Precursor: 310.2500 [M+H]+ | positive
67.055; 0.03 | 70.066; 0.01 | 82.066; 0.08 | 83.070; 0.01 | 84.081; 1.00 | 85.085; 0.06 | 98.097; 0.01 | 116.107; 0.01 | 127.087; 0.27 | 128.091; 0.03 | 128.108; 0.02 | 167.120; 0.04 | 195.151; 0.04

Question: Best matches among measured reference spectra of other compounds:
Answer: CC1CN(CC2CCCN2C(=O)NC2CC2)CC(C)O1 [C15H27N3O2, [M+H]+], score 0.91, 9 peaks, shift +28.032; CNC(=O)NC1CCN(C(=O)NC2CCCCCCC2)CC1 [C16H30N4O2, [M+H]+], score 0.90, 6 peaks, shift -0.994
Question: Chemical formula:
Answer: C17H31N3O2
Question: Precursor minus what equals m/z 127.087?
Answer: C11H21NO
Question: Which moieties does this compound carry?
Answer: tertiary amine; urea; morpholine; pyrrolidine
Question: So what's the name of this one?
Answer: N-(cyclobutylmethyl)-2-[(2,6-dimethylmorpholin-4-yl)methyl]pyrrolidine-1-carboxamide
Question: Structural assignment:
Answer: CC1CN(CC2CCCN2C(=O)NCC2CCC2)CC(C)O1
Question: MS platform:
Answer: Bruker timsTOF Pro 2
Question: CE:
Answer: 60 eV
Question: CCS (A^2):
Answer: 180.8
